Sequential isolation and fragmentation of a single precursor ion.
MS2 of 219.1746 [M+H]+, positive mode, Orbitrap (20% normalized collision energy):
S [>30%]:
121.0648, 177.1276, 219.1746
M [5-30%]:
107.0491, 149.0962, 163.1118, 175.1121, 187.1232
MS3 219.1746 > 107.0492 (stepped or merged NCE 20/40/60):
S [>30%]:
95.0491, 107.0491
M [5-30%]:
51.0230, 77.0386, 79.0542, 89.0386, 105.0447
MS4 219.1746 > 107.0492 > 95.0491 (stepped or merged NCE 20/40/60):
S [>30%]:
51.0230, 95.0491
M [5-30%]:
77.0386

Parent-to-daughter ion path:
C15H23O+ -(C8H16)-> C7H7O+ -(C)-> C6H7O+
Elemental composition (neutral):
C15H22O
What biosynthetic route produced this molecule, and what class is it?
Terpenoids / Sesquiterpenoids
Compound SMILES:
CC1CCCC2=CC(=O)C3C(C3(C)C)C21C
Common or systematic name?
Aristolone
What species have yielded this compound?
Laurencia similis, Cyperus rotundus, Axinyssa isabela, among others
